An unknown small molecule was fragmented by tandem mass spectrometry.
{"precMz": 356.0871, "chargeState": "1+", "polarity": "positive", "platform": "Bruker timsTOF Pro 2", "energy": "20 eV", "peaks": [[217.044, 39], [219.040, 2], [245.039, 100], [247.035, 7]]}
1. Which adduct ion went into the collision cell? [M+H]+
2. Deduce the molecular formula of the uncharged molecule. C18H14FN3O2S
3. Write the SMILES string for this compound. O=C(CSc1nccn(-c2ccccc2)c1=O)Nc1ccccc1F
